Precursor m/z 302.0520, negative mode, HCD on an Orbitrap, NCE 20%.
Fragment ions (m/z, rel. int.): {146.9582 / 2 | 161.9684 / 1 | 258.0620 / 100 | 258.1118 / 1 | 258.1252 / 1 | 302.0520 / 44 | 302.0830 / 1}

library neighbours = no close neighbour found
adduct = [M-H]-
neutral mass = 303.0599
candidate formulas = C13H10FN5OS (+0.9 ppm), C8H13F3N3O4P (-1.0 ppm), C12H17NO4S2 (-2.1 ppm), C11H15FN3O2PS (-4.6 ppm); 23 CHNOPSFCl formulas within 5 ppm
formula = C12H17NO4S2
fragments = 258.0620 C11H16NO2S2-
smiles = O=S(=O)(c1cccs1)N1CCC(C(=O)O)(C(C)C)C1
